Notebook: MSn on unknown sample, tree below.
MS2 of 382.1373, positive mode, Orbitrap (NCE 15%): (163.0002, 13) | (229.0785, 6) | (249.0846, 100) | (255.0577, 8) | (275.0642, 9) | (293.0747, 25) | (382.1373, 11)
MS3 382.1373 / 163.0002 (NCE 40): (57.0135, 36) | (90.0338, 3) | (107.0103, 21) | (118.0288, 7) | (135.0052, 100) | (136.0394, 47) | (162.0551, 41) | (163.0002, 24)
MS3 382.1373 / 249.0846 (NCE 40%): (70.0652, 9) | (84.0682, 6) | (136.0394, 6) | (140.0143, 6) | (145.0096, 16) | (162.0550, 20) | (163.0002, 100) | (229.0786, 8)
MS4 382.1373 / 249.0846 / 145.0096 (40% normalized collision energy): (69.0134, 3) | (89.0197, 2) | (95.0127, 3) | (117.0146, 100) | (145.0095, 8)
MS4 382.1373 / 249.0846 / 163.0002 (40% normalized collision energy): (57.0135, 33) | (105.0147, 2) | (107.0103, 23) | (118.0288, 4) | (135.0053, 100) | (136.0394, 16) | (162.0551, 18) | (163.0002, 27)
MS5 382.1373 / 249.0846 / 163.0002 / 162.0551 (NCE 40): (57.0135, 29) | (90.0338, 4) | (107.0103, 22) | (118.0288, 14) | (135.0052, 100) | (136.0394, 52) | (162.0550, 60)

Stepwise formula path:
C18H19F3N3O3+, minus C12H17N3O gives C6H2F3O2+
C18H19F3N3O3+, minus C8H7NO gives C10H12F3N2O2+, minus C4H9FN2 gives C6H3F2O2+
C18H19F3N3O3+, minus C8H7NO gives C10H12F3N2O2+, minus C4H10N2 gives C6H2F3O2+
Q: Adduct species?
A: [M+H]+
Q: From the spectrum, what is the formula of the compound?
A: C18H18F3N3O3
Q: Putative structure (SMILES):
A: Cc1ccc(NC(=O)N2CCN(C(=O)c3ccoc3C(F)(F)F)CC2)cc1
